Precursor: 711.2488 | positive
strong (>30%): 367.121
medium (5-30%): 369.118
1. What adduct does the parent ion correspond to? [2M+Na]+
2. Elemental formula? C17H20N4O2S
3. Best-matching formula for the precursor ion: C34H40N8NaO4S2+
4. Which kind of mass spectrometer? Bruker timsTOF Pro 2
5. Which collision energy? 20/40/60 eV combined
6. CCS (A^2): 249.9
